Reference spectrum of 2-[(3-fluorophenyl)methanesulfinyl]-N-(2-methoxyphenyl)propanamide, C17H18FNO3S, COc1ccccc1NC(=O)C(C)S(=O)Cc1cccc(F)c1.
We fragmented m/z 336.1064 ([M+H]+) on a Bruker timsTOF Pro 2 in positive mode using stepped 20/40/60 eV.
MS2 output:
80.051=15 / 83.030=3 / 108.045=70 / 109.046=40 / 122.061=3 / 123.069=100 / 136.077=3 / 148.076=20 / 150.056=10 / 178.087=13 / 179.095=89 / 217.090=6 / 232.114=30 / 264.087=4 / 336.108=5
